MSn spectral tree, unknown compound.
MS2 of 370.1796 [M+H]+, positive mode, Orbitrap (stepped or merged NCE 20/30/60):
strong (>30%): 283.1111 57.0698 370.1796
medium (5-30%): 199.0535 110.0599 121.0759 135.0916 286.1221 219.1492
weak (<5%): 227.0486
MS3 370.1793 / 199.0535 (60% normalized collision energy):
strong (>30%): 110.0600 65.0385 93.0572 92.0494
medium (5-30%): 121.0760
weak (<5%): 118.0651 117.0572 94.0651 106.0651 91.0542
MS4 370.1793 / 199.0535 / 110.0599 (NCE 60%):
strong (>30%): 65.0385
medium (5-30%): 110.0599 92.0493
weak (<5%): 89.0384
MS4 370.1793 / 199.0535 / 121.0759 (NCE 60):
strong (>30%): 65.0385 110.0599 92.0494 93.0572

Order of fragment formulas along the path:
C17H28N3O4S+, minus C9H17NO2 gives C8H11N2O2S+, minus C2H3NOS gives C6H8NO+
C17H28N3O4S+, minus C9H17NO2 gives C8H11N2O2S+, minus CH2O2S gives C7H9N2+
FORMULA	C17H27N3O4S
SMILES	CC(C)(C)C(=O)N(CCS(=O)(=O)N1CCOCC1)Cc1ccccn1
